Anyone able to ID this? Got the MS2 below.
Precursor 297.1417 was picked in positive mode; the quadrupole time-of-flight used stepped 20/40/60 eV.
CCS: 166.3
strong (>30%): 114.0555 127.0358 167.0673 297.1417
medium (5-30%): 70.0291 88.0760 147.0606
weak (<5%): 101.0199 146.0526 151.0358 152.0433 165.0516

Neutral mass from [M+H]+: 297.1417 - 1.0073 = 296.1344 Da.
Searched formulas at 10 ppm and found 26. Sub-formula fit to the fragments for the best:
C15H18F2N2O2 +2.7 ppm, 99%
C9H20N4O7 +4.1 ppm, 94%
C14H20N2O5 -9.4 ppm, 94%
m/z 147.0606 cannot arise from C9H20N4O7, but from C15H18F2N2O2 it is readily C10H8F+.
Assigned: C15H18F2N2O2; ppm error +2.7; rings + double bonds 7.
MS2 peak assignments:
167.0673 C10H9F2+, loss of C5H10N2O2
127.0358 C7H5F2+, loss of C8H14N2O2
114.0555 C5H8NO2+, loss of C10H11F2N
88.0760 C4H10NO+, loss of C11H9F2NO
70.0291 C3H4NO+, loss of C12H15F2NO
Identified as O=C(NC(c1cc(F)ccc1F)C1CC1)N1CCOCC1 (molecular formula C15H18F2N2O2).
Note: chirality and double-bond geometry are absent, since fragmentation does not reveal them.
